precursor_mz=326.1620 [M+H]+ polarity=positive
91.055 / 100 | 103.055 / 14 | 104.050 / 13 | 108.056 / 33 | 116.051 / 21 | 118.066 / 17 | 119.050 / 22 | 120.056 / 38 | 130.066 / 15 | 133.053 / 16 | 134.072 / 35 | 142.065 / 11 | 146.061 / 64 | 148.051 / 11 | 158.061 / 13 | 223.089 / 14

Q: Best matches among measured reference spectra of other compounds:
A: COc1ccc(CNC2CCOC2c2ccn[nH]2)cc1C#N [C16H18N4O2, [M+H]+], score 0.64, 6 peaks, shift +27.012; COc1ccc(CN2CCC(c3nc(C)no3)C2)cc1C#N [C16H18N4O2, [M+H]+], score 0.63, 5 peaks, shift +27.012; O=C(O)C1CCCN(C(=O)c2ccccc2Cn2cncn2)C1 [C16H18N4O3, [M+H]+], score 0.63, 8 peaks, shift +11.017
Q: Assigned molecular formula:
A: C17H19N5O2
Q: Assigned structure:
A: CNC(=O)c1cc(C)ccc1NCc1cc(-c2cnn(C)c2)no1
Q: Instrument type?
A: Bruker timsTOF Pro 2
Q: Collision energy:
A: 60 eV
Q: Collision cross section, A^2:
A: 182.4
